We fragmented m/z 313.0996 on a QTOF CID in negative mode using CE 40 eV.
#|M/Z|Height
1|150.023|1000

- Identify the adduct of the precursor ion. [M-H]-
- Candidate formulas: C17H15FN2O3 (+0.7 ppm), C12H18F4N2OS (-2.3 ppm), C10H12F2N8O2 (+5.6 ppm); 54 CHNOPSFCl formulas within 10 ppm
- Write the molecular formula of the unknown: C17H15FN2O3
- Which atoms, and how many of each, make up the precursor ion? C17H14FN2O3-
- What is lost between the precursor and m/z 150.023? C10H11O2
- What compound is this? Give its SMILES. c1(-c2noc(CC(O)Cc3ccccc3)n2)ccc(O)cc1F
